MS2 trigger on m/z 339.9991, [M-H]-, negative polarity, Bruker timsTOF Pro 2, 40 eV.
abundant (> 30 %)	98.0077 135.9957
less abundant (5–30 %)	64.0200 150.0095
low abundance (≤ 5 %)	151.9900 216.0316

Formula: C13H12ClN3O2S2
Precursor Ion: C13H11ClN3O2S2-
Groups: nitrile; sulfonamide; benzene ring; thiazole; aryl chloride
Smiles: Cc1cnc(C(C)NS(=O)(=O)c2cc(Cl)ccc2C#N)s1
